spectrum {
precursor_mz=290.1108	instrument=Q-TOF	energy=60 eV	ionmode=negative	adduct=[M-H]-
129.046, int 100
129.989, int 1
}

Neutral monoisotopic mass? 291.1183
Which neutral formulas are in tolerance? C15H15F2N3O (-0.8 ppm), C7H19F2N5O3S (+1.4 ppm), C7H17ClF3N7 (-1.8 ppm), C17H19ClFN (-3.2 ppm), C7H16F3N5O4 (+9.1 ppm); 25 CHNOPSFCl formulas within 10 ppm
Formula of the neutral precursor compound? C15H15F2N3O
Key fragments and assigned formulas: 129.046 C8H5N2-
Structure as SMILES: O=C(NC1CCC(F)(F)CC1)c1ccnc2ccncc12
Proper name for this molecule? N-(4,4-difluorocyclohexyl)-1,6-naphthyridine-4-carboxamide
